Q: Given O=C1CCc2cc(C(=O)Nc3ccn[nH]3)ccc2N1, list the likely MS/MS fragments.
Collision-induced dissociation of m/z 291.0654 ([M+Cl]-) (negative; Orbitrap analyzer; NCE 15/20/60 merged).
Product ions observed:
ions <- data.frame(mzs = c(108.0206, 146.0615, 255.0890),
  intensities = c(48, 8, 100),
  label = c("C4H2N3O-", "C9H8NO-", "C13H11N4O2-"))
